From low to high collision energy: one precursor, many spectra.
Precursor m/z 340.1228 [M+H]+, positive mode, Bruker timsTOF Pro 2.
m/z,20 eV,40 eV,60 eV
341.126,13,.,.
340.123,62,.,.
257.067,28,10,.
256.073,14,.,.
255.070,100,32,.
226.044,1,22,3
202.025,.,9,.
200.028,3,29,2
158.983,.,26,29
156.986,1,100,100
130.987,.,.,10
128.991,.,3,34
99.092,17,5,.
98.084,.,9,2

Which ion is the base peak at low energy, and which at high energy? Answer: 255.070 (C12H13ClFN2O+) and 156.986 (C7H3ClFO+), respectively.
Provide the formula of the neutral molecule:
C16H19ClFN3O2
Inferred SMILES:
O=C(CN1CCN(C(=O)c2cc(Cl)ccc2F)CC1)NC1CC1
